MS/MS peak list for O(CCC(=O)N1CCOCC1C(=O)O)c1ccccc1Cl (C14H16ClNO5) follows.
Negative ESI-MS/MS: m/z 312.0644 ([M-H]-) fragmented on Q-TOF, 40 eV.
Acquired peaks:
> 30 %:
126.995 [C6H4ClO-]
5–30 %:
71.013 [C3H3O2-] 83.051 [C5H7O-]
Collision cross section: 238.8
